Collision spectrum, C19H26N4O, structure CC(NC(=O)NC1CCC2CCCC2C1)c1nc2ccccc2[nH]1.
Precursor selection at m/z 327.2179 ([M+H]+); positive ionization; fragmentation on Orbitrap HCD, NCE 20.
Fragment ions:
Strong (over 30%): 162.1026 [C9H12N3+] / 188.0819 [C10H10N3O+]. Medium (5 to 30%): 145.0761 [C9H9N2+] / 327.2181 [C19H27N4O+]. Weak (up to 5%): 140.1433 [C9H18N+].
